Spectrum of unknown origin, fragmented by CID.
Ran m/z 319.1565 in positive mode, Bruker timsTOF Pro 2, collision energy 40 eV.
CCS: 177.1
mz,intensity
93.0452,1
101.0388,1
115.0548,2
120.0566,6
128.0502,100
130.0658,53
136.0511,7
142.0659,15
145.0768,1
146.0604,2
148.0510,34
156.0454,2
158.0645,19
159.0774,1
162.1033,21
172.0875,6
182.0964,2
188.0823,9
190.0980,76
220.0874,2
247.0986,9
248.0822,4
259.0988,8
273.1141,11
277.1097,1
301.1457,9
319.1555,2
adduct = [M+H]+
neutral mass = 318.1481
precursor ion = C19H19N4O+
fragments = 190.0980 C10H12N3O+; 162.1033 C9H12N3+; 148.0510 C7H6N3O+; 130.0658 C9H8N+; 128.0502 C9H6N+
formula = C19H18N4O
rdbe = 13
groups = amide; aniline nitrogen; benzene ring; pyridine; pyrrolidine
smiles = C1CCN(c2ncccc2NC(=O)c2ccc3ccccc3n2)C1
name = N-[2-(pyrrolidin-1-yl)pyridin-3-yl]quinoline-2-carboxamide
